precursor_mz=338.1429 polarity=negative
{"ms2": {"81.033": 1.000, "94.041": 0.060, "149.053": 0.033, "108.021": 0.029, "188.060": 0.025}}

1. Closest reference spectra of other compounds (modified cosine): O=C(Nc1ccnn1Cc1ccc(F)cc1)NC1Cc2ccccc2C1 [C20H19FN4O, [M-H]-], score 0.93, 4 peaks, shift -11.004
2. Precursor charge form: [M-H]-
3. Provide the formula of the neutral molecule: C18H18FN5O
4. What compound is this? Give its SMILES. O=C(NCCc1ccccn1)Nc1ccnn1Cc1ccc(F)cc1
5. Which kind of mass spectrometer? Bruker timsTOF Pro 2
6. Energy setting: 60 eV
7. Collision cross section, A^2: 188.4
